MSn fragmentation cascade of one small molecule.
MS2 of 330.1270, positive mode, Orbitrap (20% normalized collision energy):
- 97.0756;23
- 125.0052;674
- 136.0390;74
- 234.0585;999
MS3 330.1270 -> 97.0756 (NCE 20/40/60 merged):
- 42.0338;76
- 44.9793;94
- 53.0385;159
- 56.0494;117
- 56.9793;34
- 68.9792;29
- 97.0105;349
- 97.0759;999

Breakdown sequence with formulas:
C17H20N3O2S+ -(C12H11NO2S)-> C5H9N2+
adduct	[M+H]+
formula	C17H19N3O2S
smiles	Cc1csc(C(=O)NCC(c2ccco2)n2nc(C)cc2C)c1
